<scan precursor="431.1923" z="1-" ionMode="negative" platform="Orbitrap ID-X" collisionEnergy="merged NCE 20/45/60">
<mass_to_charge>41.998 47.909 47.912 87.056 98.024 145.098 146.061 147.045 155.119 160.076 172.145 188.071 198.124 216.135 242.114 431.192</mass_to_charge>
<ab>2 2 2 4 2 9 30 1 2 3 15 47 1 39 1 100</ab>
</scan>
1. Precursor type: [M-H]-
2. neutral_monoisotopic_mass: 432.2009
3. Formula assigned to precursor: C21H27N4O6-
4. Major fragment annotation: 216.135 C9H18N3O3-; 188.071 C11H10NO2-; 172.145 C8H18N3O-; 146.061 C9H8NO-; 145.098 C6H13N2O2-
5. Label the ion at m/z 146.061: C9H8NO-
6. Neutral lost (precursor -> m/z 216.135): C12H9NO3
7. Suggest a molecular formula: C21H28N4O6
8. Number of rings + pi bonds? 10
9. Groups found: carboxylic acid, amide, primary amine, aniline nitrogen, benzene ring
10. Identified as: D-Ala-Lys-AMCA
11. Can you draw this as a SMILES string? Cc1c(CC(=O)NCCCCC(NC(=O)C(C)N)C(=O)O)c(=O)oc2cc(N)ccc12
